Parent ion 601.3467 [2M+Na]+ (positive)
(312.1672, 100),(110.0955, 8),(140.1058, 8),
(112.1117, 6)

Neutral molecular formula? C16H23N3O2. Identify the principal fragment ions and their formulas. 140.1058 C8H14NO+; 112.1117 C7H14N+; 110.0955 C7H12N+. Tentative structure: C1CCN2CC(c3noc(C4CC45CCC5)n3)OCC2C1. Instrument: Bruker timsTOF Pro 2. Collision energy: 60 eV. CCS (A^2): 258.8.
